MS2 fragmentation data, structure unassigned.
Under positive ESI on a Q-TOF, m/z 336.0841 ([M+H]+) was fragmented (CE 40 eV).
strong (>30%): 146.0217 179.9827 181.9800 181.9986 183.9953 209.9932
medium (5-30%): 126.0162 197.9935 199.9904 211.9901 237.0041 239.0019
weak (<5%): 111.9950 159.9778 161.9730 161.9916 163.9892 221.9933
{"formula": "C12H13ClF3N5O", "smiles": "CCCCn1nnnc1Cn1cc(C(F)(F)F)cc(Cl)c1=O"}
